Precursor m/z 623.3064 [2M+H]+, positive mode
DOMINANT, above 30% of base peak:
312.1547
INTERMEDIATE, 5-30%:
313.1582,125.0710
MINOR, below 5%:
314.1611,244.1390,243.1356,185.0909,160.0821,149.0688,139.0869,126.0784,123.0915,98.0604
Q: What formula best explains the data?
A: C14H21N3O5
Q: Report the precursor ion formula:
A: C28H43N6O10+
Q: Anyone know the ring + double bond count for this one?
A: 6
Q: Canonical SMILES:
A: Cc1nn(C)c(C)c1OCC(=O)N1CCOCC1CC(=O)O
Q: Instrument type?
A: Bruker timsTOF Pro 2
Q: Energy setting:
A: stepped 20/40/60 eV
Q: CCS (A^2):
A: 237.4
